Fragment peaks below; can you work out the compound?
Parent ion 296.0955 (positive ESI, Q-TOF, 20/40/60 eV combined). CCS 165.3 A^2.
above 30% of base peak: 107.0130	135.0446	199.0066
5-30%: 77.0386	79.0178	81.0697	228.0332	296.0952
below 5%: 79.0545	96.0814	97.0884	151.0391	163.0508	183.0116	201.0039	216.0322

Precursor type [M+H-H2O]+; M(neutral) = 296.0955 + 17.0033 = 313.0988 Da.
formula_candidates=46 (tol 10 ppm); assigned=C14H19NO5S; error=+1.3 ppm; rdbe=6
Diagnostic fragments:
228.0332 C9H10NO4S+, loss of C5H8
199.0066 C8H7O4S+, loss of C6H11N
135.0446 C8H7O2+, loss of C6H11NO2S
107.0130 C6H3O2+, loss of C8H15NO2S
96.0814 C6H10N+, loss of C8H8O4S
81.0697 C6H9+, loss of C8H9NO4S
79.0545 C6H7+, loss of C8H11NO4S
79.0178 C5H3O+, loss of C9H15NO3S
77.0386 C6H5+, loss of C8H13NO4S; phenyl
It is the C14H19NO5S compound drawn as O=S(=O)(NCC1CCCC1O)c1cccc2c1OCCO2.
